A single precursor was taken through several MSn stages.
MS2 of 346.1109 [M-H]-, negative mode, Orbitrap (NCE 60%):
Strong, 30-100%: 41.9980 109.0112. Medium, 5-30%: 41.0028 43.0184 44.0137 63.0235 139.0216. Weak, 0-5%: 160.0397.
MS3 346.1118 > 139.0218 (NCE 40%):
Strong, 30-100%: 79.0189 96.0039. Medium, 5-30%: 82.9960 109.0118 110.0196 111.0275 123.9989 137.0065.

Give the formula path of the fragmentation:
C18H20NO4S- -(C11H13NO3)-> C7H7OS-
Formula: C18H21NO4S
Smiles: COc1ccc(C(CCO)NC(=O)c2cc3c(s2)CCOC3)cc1
